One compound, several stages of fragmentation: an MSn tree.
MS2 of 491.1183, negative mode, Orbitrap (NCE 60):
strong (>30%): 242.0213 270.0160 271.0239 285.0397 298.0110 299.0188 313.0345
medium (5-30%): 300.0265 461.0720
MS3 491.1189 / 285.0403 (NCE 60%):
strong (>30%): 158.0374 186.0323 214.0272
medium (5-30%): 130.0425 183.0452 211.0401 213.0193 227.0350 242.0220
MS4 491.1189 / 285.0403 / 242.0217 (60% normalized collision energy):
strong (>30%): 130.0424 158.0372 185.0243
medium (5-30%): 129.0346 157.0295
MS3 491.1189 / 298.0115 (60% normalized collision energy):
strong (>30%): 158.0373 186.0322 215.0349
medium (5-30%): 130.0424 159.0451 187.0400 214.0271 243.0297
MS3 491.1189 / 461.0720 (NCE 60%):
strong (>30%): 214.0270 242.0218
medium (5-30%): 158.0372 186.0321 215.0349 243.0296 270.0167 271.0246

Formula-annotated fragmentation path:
C23H23O12-, minus C8H14O6 gives C15H9O6-, minus C2H3O gives C13H6O5-
C23H23O12-, minus C2H6 gives C21H17O12-
Adduct: [M-H]-
Formula: C23H24O12
Class: Anthracenes
Name: 3-(beta-D-Glucopyranosyloxy)-1,7-dihydroxy-2,8-dimethoxy-6-methyl-9,10-anthracenedione
Smiles: c1(OC)c(O)c(C)cc2c1C(=O)c1c(cc(OC3OC(CO)C(O)C(O)C3O)c(OC)c1O)C2=O
